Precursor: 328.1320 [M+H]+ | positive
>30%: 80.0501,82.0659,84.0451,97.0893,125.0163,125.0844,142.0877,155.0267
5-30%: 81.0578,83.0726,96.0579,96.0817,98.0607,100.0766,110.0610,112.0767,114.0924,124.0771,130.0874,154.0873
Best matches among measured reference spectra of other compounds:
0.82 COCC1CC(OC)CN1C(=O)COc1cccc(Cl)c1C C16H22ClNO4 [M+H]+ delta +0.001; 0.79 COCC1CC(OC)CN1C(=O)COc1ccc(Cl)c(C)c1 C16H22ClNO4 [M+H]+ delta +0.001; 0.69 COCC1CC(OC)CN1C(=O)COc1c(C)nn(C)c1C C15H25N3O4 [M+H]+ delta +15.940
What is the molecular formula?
C16H22ClNO4
Note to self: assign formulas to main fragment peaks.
142.0877 C7H12NO2+, 125.0844 C7H11NO+, 125.0163 C7H6Cl+
Seeing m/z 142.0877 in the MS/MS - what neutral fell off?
C9H11ClO2
How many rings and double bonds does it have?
6
Structure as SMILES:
C(=O)(COc1ccc(Cl)cc1C)N1CC(OC)CC1COC
Instrument:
Bruker timsTOF Pro 2
Which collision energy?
40 eV
Collision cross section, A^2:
176.9
